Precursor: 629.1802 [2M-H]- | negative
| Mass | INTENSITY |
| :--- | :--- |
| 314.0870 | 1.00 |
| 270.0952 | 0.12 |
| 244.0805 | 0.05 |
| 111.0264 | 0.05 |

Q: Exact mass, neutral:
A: 315.0929
Q: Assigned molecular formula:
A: C17H17NO3S
Q: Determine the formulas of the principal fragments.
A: 314.0870 C17H16NO3S-, 270.0952 C16H16NOS-, 244.0805 C14H14NOS-, 111.0264 C6H7S-
Q: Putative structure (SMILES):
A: Cc1cc(C(=O)Nc2ccc(C3CC3C(=O)O)cc2)c(C)s1
Q: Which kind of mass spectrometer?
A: Bruker timsTOF Pro 2
Q: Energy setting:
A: 20/40/60 eV combined
Q: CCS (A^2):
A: 247.7
